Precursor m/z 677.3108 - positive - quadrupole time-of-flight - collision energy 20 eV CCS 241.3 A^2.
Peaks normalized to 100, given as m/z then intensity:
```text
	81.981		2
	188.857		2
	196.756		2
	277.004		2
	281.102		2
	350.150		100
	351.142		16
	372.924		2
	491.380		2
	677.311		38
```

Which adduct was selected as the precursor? [2M+Na]+. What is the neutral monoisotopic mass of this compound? 327.1617. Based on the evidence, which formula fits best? C15H25N3O3S. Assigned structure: CC1(C)CCOC1CS(=O)(=O)N1CCCC(c2ccn[nH]2)C1.
